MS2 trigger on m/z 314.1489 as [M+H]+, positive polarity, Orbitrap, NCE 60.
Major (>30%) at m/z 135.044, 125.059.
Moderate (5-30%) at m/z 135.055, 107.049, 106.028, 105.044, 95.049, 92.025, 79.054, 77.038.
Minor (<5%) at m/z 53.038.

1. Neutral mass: 313.1426
2. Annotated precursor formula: C17H20N3O3+
3. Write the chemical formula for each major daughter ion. 135.055 C7H7N2O+; 135.044 C8H7O2+; 107.049 C7H7O+; 106.028 C6H4NO+; 105.044 C6H5N2+; 95.049 C6H7O+; 79.054 C6H7+; 77.038 C6H5+
4. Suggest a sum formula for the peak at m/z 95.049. C6H7O+
5. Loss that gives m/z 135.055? C10H13NO2
6. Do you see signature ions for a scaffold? 135.044 = methylenedioxybenzyl or methoxybenzoyl; 77.038 = phenyl
7. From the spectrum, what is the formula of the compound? C17H19N3O3
8. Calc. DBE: 10
9. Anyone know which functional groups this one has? amide, methoxy, benzene ring, pyridine
10. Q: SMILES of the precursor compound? COc1cccc(C(=O)NCCCNC(=O)c2ccncc2)c1
11. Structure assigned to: N-{3-[(3-methoxybenzoyl)amino]propyl}isonicotinamide
